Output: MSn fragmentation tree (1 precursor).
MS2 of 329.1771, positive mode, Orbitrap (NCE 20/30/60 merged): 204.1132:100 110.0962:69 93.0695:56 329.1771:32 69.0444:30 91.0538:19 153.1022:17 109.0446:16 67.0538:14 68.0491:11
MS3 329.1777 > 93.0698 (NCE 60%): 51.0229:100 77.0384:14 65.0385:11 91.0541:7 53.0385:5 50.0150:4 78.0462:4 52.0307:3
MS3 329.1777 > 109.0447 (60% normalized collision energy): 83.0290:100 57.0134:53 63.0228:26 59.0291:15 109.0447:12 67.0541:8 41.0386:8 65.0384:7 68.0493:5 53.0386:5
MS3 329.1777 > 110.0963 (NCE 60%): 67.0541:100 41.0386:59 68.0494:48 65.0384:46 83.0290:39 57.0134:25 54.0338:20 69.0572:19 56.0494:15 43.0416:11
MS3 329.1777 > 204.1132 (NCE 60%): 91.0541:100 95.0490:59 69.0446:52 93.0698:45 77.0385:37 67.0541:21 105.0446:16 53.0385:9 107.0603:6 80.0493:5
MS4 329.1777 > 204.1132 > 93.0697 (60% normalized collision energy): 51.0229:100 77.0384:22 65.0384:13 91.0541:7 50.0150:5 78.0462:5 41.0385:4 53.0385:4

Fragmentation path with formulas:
C18H22FN4O+ -(C11H13FN4O)-> C7H9+
C18H22FN4O+ -(C11H16N4O)-> C7H6F+
C18H22FN4O+ -(C11H10FN3O)-> C7H12N+
C18H22FN4O+ -(C7H8FN)-> C11H14N3O+ -(C4H5N3O)-> C7H9+
ADDUCT: [M+H]+
FORMULA: C18H21FN4O
SMILES: O=C(NCc1ccc(F)cc1)N1C2CCC1CC(n1cccn1)C2
